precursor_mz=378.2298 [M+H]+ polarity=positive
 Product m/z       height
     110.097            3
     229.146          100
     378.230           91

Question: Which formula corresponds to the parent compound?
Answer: C22H27N5O
Question: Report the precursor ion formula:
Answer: C22H28N5O+
Question: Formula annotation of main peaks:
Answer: 229.146 C13H17N4+
Question: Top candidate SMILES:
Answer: Cc1ccc(NC(=O)C(C)N2CCC(c3nnc4ccccn34)CC2)c(C)c1
Question: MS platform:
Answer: Bruker timsTOF Pro 2
Question: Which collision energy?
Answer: 20 eV
Question: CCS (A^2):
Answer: 197.4
